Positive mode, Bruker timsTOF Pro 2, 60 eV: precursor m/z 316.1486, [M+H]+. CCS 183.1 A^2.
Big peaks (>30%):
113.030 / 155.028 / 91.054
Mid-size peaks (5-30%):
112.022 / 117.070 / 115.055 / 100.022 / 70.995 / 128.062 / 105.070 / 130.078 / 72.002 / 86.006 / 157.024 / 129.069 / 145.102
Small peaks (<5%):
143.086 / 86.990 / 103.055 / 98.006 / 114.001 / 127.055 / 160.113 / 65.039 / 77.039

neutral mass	315.1405
fragments	155.028 C6H7N2OS+, 113.030 C5H7NS+, 91.054 C7H7+
diagnostic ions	91.054 = benzyl/tropylium
formula	C17H21N3OS
smiles	Cc1ncc(CNC(=O)N2CCC(Cc3ccccc3)C2)s1
